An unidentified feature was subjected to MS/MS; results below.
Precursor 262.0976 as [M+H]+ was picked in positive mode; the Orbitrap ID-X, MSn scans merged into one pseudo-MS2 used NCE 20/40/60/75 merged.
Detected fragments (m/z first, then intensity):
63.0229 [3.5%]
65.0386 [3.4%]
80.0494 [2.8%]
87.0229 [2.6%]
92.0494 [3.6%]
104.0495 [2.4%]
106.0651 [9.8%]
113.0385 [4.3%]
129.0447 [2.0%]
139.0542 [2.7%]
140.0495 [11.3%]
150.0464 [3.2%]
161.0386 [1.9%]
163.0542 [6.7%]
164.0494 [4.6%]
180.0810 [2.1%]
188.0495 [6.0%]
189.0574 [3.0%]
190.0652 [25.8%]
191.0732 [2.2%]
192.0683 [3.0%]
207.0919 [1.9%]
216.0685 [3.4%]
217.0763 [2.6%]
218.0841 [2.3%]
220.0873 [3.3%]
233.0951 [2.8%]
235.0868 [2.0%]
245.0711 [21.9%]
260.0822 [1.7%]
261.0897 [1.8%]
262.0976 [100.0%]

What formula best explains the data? C16H11N3O
Structure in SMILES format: N=c1cc2oc3cc(N)ccc3nc-2c2ccccc12
